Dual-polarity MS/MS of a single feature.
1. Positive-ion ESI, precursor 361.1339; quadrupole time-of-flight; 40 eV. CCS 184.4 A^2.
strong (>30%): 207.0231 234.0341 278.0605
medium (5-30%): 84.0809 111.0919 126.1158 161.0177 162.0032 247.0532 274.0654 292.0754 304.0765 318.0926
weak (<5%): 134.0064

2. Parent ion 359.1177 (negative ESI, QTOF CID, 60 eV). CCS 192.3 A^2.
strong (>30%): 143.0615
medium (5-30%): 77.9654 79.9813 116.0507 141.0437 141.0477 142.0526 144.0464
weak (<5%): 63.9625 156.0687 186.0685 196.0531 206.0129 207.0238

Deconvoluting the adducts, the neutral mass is 360.1266 from 361.1339 as [M+H]+; 360.1250 from 359.1177 as [M-H]-.
Which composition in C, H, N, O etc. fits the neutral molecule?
C17H20N4O3S
Fragmentation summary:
from the [M-H]- precursor, 143.0615 C9H7N2-; 79.9813 H2NO2S-; 77.9654 NO2S-
Structure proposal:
NS(=O)(=O)c1cccc2c(C(=O)N3CCN(C4CC4)CC3)nccc12
